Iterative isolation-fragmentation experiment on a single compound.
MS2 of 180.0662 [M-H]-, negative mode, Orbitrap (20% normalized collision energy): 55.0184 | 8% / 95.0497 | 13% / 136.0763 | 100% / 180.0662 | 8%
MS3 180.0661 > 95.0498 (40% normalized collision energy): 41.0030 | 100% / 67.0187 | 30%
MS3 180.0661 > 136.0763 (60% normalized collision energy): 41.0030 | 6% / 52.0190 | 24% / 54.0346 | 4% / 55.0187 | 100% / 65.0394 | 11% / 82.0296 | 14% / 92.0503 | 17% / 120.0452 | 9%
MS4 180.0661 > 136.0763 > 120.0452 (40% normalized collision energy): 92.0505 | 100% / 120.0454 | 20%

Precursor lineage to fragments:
C9H10NO3- -(CO2)-> C8H10NO- -(CH4)-> C7H6NO-
Q: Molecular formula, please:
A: C9H11NO3
Q: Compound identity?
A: 2-(cyclopropylmethyl)-4-methyl-1,3-oxazole-5-carboxylic acid
Q: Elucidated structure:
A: Cc1nc(CC2CC2)oc1C(=O)O
